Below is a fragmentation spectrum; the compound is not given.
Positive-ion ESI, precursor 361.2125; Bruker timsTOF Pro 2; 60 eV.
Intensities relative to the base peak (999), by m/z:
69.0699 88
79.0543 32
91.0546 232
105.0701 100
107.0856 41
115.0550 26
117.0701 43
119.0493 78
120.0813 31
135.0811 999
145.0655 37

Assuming [M+H]+, subtracting the adduct gives 361.2125 - 1.0073 = 360.2052 Da for the neutral.
Within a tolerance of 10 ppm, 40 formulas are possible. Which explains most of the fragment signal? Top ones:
C20H28N2O4 +0.9 ppm, 100%
C20H29ClN4 -7.9 ppm, 100%
C16H24N8O2 +8.3 ppm, 100%
C20H29ClN4 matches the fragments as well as C20H28N2O4; still, the formula is C20H28N2O4 (+0.9 ppm, RDBE 8).
What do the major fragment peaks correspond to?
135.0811 C9H11O+, loss of C11H18N2O3
117.0701 C9H9+, loss of C11H20N2O4
105.0701 C8H9+, loss of C12H20N2O4
91.0546 C7H7+, loss of C13H22N2O4; benzyl/tropylium
69.0699 C5H9+, loss of C15H20N2O4
Fragment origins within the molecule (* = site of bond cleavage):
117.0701 *CC(*)c1ccc(C)cc1
105.0701 *C(*)c1ccc(C)cc1
91.0546 *c1ccc(C)cc1
69.0699 *C1CCCC1
Answer: methyl 3-[2-(cyclopentylformamido)propanamido]-3-(4-methylphenyl)propanoate; C20H28N2O4; COC(=O)CC(NC(=O)C(C)NC(=O)C1CCCC1)c1ccc(C)cc1
